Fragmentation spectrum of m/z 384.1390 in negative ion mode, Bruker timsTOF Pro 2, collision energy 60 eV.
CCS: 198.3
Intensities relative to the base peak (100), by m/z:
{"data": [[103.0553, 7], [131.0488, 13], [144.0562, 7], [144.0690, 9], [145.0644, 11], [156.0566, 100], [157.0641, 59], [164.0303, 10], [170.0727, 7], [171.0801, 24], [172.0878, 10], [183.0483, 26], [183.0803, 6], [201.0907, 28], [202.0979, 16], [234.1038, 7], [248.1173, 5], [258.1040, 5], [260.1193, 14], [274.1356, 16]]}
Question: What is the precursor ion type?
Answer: [M-H]-
Question: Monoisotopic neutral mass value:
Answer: 385.1460
Question: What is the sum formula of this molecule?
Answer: C20H23N3O3S
Question: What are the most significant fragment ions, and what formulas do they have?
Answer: 202.0979 C11H12N3O-, 183.0483 C9H11O2S-, 156.0566 C9H6N3-
Question: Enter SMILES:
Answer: CC(C)c1ccccc1S(=O)(=O)Nc1ccc2[nH]c(C3CCCO3)nc2c1
